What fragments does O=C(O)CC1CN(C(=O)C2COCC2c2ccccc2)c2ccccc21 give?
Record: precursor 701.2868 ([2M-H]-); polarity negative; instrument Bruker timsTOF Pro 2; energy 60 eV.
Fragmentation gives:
116.0501 (16), 130.0652 (7), 132.0813 (35), 143.0496 (64), 146.0608 (3), 158.0604 (2), 159.0817 (20), 176.0713 (43), 189.0923 (6), 198.0907 (2), 248.1443 (3), 258.1291 (3), 276.1399 (100), 306.1506 (89), 320.1295 (10), 350.1393 (79)
